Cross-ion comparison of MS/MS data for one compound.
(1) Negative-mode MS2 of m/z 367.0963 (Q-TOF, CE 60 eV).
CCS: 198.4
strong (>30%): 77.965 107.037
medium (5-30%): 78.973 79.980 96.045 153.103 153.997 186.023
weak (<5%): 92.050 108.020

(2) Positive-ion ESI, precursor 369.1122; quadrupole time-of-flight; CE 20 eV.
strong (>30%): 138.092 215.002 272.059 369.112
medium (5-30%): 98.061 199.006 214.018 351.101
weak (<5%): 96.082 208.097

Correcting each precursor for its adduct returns 368.1036 from 367.0963 as [M-H]-; 368.1049 from 369.1122 as [M+H]+.
Q: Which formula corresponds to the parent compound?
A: C16H20N2O6S
Q: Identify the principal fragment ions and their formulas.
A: from the [M+H]+ precursor, 351.101 C16H19N2O5S+; 272.059 C11H14NO5S+; 215.002 C8H7O5S+; 138.092 C8H12NO+; 98.061 C5H8NO+
Q: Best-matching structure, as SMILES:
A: CCC(NS(=O)(=O)c1ccc(C(=O)O)cc1OC)c1c(C)noc1C
